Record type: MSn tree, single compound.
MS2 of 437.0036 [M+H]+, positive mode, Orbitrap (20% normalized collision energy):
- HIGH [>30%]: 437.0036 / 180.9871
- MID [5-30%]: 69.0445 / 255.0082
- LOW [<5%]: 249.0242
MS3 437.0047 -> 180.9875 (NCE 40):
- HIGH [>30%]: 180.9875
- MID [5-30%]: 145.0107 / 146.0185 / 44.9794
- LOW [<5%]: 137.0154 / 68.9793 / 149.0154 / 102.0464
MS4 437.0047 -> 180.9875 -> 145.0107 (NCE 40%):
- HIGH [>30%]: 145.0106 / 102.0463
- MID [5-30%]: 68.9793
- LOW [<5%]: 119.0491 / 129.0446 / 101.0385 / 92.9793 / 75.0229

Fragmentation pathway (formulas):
C20H16Cl3N2OS+ -(C11H10Cl2N2O)-> C9H6ClS+ -(ClH)-> C9H5S+
Formula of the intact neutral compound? C20H15Cl3N2OS. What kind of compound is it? Organoheterocyclic compounds > Benzothiophenes > 1-benzothiophenes. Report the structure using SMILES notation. Clc1ccc(C(Cn2ccnc2)OCc2csc3c(Cl)cccc23)c(Cl)c1. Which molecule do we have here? Sertaconazole.
